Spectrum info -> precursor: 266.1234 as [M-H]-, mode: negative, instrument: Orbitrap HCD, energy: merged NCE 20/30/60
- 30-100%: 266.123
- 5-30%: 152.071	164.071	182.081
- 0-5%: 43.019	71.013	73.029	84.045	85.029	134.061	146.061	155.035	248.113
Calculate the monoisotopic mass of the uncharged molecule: 267.1318
Can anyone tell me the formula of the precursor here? C10H20NO7-
What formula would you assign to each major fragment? 248.113 C10H18NO6-, 182.081 C9H12NO3-, 155.035 C7H7O4-, 152.071 C8H10NO2-, 85.029 C4H5O2-, 84.045 C4H6NO-, 71.013 C3H3O2-, 43.019 C2H3O-
Assign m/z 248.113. C10H18NO6-
Neutral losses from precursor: H2O (water) to 248.113
Formula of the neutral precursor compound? C10H21NO7
What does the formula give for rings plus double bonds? 1
Which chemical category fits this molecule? Organooxygen compounds / Alcohols and polyols
Which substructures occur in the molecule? alcohol; secondary amine
Compound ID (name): voglibose
Connectivity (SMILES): OCC(CO)NC1CC(O)(CO)C(O)C(O)C1O
